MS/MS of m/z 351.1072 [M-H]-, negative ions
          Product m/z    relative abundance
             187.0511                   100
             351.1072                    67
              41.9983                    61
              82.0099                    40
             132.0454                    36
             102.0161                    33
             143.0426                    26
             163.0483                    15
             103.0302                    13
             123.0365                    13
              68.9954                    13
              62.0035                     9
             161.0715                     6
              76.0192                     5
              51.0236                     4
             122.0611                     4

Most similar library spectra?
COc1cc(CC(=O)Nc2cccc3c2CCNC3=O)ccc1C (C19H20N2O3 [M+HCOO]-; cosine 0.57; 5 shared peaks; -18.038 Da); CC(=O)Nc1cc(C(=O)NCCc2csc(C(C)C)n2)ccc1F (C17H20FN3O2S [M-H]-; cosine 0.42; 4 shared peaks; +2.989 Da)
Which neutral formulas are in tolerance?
C16H15F3N4O2 (-0.7 ppm), C16H23F3OS2 (+0.7 ppm), C17H19F2N2O2P (-2.1 ppm), C19H17FN4S (-3.7 ppm); 48 CHNOPSFCl formulas within 5 ppm
Empirical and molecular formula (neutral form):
C16H15F3N4O2
State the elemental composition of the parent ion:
C16H14F3N4O2-
Can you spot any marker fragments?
41.9983 = cyanate
Which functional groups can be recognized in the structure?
amide; lactam; benzene ring; pyrazole; trifluoromethyl
Candidate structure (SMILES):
Cc1nn(CC(F)(F)F)cc1C(=O)Nc1ccc2c(c1)C(=O)NCC2
Instrument:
Orbitrap ID-X, MSn scans merged into one pseudo-MS2
Energy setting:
NCE 20/40/45/60 merged
